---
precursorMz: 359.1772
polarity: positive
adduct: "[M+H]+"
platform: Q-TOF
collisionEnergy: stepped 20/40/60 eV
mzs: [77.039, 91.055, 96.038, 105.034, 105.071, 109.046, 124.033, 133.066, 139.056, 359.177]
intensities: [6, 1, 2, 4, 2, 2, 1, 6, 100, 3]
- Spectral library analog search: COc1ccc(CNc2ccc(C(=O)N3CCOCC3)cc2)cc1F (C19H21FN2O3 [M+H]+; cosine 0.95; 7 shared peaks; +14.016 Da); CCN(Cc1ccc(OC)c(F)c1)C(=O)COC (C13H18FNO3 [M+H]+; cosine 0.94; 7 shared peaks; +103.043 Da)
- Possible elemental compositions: C13H29ClFN4O2P (-0.4 ppm), C20H23FN2O3 (+1.8 ppm), C13H28FN2O6P (+8.4 ppm); 67 CHNOPSFCl formulas within 10 ppm
- Predicted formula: C20H23FN2O3
- Assign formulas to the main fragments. 139.056 C8H8FO+, 77.039 C6H5+
- Anyone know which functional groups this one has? amide; methoxy; tertiary amine; benzene ring; aryl fluoride
- Output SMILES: COc1ccc(CN(C)CC(=O)NC2CCOc3ccccc32)cc1F
